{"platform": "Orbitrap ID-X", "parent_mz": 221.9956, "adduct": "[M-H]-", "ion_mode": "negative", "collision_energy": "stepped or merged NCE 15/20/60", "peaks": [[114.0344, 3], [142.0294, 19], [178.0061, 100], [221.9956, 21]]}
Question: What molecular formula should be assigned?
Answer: C10H6ClNO3
Question: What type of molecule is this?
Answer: Quinolines and derivatives / Quinoline carboxylic acids
Question: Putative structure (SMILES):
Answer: O=C(O)c1cc(=O)c2ccc(Cl)cc2[nH]1
Question: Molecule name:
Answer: 7-Chlorokynurenic acid
